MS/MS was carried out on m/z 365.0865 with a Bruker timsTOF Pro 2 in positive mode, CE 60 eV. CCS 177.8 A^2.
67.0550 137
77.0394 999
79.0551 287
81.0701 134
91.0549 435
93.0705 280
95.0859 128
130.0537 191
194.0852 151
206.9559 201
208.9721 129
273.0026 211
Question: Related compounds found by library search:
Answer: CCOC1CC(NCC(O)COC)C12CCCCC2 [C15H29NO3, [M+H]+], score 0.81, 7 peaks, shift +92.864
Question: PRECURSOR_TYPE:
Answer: [M+H]+
Question: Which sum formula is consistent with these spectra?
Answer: C17H21BrN2O2
Question: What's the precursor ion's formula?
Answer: C17H22BrN2O2+
Question: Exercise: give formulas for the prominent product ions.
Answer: 273.0026 C13H10BrN2+, 93.0705 C7H9+, 91.0549 C7H7+, 79.0551 C6H7+, 77.0394 C6H5+
Question: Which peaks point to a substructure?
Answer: 77.0394 = phenyl
Question: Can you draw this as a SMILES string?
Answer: C12(CCOCC1)C(Nc1ccc(Br)cc1C#N)CC2OCC
Question: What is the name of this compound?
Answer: 5-bromo-2-({3-ethoxy-7-oxaspiro[3.5]nonan-1-yl}amino)benzonitrile
